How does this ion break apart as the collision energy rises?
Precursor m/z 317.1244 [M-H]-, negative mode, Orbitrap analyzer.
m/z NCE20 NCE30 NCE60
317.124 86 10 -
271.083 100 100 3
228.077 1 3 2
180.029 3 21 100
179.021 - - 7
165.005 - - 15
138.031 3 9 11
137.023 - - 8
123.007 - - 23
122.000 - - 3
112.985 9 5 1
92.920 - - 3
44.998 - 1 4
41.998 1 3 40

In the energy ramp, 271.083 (C13H11N4O3-) starts as the base peak and 180.029 (C6H4N4O3-) ends as it.
Write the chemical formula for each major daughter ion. 271.083 C13H11N4O3-, 180.029 C6H4N4O3-, 138.031 C5H4N3O2-, 123.007 C4HN3O2-, 41.998 CNO-
MolecularFormula: C15H18N4O4
Which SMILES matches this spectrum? CCOC(=O)N(C)c1c(N)n(Cc2ccccc2)c(=O)[nH]c1=O
